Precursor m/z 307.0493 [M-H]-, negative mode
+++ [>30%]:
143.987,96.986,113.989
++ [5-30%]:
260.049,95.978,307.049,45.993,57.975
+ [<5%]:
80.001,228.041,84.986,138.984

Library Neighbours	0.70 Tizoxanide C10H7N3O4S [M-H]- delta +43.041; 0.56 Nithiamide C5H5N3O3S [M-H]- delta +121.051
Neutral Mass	308.0579
Candidate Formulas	C9H10F2N4O6 (-0.9 ppm), C9H14Cl2N6O2 (+3.4 ppm), C10H14F2N4OS2 (-3.7 ppm), C8H17FO9S (-3.7 ppm), C12H12N4O4S (-4.4 ppm); 37 CHNOPSFCl formulas within 5 ppm
Formula	C12H12N4O4S
Class	Azoles / Thiazoles
Smiles	COc1ccc(CNC(=O)Nc2ncc([N+](=O)[O-])s2)cc1
Name	AR-A014418
Instrument	Orbitrap ID-X
Collision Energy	NCE 20/30/60 merged
